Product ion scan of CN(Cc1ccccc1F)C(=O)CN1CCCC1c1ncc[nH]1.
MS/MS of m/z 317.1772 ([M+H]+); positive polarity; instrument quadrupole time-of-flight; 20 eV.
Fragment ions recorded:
**s [above 30% of base peak]** 249.1402 [C14H18FN2O+]
**m [5-30%]** 317.1775 [C17H22FN4O+],178.0980 [C9H12N3O+],150.1033,140.0877 [C8H11FN+]
